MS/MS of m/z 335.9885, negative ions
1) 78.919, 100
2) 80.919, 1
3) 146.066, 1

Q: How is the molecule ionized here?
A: [M-H]-
Q: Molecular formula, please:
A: C14H12BrNO4
Q: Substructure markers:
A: 78.919 = bromide
Q: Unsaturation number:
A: 9
Q: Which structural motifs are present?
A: carboxylic acid, amide, benzene ring, furan, aryl bromide
Q: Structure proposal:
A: O=C(O)c1cccc(CCNC(=O)c2coc(Br)c2)c1
Q: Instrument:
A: Bruker timsTOF Pro 2
Q: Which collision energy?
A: 40 eV
Q: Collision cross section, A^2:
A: 169.7
